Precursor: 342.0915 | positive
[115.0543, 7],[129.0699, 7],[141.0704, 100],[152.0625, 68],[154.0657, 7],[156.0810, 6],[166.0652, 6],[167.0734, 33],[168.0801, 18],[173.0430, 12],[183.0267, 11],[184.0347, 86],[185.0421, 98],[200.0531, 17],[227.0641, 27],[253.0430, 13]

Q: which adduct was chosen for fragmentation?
[M+H]+
Proposed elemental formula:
C17H15N3O3S
Which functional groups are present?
amide; methoxy; carbamate; benzene ring; thiazole
SMILES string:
COC(=O)NCC(=O)Nc1nc(-c2ccc3ccccc3c2)cs1
Instrument:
Bruker timsTOF Pro 2
CE:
60 eV
Collision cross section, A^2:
181.1
